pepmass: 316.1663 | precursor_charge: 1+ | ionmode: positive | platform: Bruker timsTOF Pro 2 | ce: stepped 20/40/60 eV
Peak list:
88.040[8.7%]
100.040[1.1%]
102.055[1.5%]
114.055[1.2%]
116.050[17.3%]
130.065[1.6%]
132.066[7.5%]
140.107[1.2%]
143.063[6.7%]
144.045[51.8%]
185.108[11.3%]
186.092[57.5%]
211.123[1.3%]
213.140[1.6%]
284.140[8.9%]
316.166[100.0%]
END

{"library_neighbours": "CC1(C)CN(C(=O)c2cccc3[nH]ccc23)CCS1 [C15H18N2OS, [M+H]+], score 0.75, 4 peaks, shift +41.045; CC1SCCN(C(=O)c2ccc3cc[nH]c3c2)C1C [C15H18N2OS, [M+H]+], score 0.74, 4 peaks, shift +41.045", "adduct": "[M+H]+", "candidate_formulas": "C17H21N3O3 (+2.3 ppm), C9H26ClN7OS (-5.7 ppm), C12H19F2N7O (-9.2 ppm); 34 CHNOPSFCl formulas within 10 ppm", "formula": "C17H21N3O3", "fragments": "284.140 C16H18N3O2+; 186.092 C12H12NO+; 185.108 C12H13N2+; 144.045 C9H6NO+; 116.050 C8H6N+", "neutral_losses": "CH4O (methanol) to 284.140", "groups": "amide, methoxy, carbamate, benzene ring, indole", "smiles": "CCCn1cc(C(=O)NC2CN(C(=O)OC)C2)c2ccccc21", "name": "methyl 3-(1-propyl-1H-indole-3-amido)azetidine-1-carboxylate"}
